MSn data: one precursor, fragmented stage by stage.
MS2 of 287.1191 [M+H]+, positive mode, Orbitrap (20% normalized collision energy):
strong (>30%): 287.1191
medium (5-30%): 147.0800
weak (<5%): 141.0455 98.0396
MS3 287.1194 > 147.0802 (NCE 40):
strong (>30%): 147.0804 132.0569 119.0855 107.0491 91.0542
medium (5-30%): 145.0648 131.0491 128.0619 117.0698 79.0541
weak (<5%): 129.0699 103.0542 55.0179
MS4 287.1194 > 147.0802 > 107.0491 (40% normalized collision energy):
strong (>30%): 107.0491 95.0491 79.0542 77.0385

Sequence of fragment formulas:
C16H16FN2O2+ -(C6H5FN2O)-> C10H11O+ -(C3H4)-> C7H7O+
1. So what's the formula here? C16H15FN2O2
2. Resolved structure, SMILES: c1(C(=O)NC2CCc3ccccc3OC2)ccncc1F
